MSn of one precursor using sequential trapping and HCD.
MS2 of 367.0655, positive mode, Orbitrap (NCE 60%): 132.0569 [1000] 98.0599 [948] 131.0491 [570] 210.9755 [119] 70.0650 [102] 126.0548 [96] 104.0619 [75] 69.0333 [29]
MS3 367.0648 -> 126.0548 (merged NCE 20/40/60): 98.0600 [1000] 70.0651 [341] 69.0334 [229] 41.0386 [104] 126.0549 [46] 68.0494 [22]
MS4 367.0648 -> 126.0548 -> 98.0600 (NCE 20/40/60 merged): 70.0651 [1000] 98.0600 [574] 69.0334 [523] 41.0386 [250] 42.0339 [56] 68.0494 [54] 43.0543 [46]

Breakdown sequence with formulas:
C16H20BrN2O3+ -(C10H12BrNO)-> C6H8NO2+ -(CO)-> C5H8NO+
1. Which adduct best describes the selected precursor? [M+H]+
2. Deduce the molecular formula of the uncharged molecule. C16H19BrN2O3
3. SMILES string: CN(C(=O)CN1CCCC1=O)C1CCOc2ccc(Br)cc21
